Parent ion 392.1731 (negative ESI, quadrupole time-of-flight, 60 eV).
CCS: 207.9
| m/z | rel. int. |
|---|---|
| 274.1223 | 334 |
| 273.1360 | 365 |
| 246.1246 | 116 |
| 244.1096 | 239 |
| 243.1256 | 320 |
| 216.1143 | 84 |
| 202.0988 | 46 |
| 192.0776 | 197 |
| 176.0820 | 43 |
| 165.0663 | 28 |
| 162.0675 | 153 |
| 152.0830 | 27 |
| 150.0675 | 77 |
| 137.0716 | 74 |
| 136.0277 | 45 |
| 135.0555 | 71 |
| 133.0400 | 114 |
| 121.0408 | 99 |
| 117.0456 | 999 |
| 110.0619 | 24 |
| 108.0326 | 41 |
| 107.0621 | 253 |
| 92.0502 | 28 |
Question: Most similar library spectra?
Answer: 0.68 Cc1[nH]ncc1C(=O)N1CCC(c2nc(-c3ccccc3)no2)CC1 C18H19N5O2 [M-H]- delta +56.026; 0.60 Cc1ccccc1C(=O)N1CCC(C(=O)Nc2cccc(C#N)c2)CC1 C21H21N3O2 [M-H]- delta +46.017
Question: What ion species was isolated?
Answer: [M-H]-
Question: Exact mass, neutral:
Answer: 393.1801
Question: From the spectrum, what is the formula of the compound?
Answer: C21H23N5O3
Question: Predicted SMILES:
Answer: O=C(c1c[nH]nc1C1CCOC1)N1CCC(c2nc(-c3ccccc3)no2)CC1
